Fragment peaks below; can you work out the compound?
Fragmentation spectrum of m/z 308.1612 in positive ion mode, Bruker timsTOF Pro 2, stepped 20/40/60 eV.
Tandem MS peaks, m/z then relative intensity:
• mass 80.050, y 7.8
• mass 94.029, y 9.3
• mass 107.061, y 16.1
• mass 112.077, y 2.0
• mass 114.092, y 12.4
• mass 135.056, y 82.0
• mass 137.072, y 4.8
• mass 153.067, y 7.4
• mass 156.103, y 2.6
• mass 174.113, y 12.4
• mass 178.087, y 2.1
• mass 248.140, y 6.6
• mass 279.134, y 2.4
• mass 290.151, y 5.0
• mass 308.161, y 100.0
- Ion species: [M+H]+
- Elemental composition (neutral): C15H21N3O4
- Structure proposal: Cc1ncc(C(=O)N(CCC(=O)O)CC2CCCO2)c(C)n1
